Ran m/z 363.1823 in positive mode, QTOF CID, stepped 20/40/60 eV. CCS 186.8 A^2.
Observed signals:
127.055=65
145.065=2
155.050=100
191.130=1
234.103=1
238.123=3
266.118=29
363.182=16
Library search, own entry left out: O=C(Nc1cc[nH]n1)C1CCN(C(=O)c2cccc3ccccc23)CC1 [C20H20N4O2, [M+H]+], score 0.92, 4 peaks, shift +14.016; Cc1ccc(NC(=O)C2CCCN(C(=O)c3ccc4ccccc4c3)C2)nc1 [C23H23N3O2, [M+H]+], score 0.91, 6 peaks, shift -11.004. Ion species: [M+H]+. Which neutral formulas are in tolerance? C10H27FN6O5S (+0.7 ppm), C21H22N4O2 (+2.1 ppm), C17H30O6S (-3.6 ppm), C13H26F4N4OS (-3.6 ppm), C18H26N4O2S (-7.2 ppm); 67 CHNOPSFCl formulas within 10 ppm. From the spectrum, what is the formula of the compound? C21H22N4O2. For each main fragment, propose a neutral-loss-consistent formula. 266.118 C17H16NO2+; 155.050 C11H7O+; 127.055 C10H7+. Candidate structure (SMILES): Cn1ccc(NC(=O)C2CCCN(C(=O)c3cccc4ccccc34)C2)n1.
